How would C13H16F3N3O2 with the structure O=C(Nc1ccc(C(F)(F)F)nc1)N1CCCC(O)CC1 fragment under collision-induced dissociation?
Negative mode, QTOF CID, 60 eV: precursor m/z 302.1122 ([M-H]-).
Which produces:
large (30-100%): 141.027, 161.033, 187.013
medium (5-30%): 88.002, 112.002, 119.005, 121.022, 139.010, 167.006
small (0-5%): 68.996, 84.044, 88.000, 101.014, 167.010
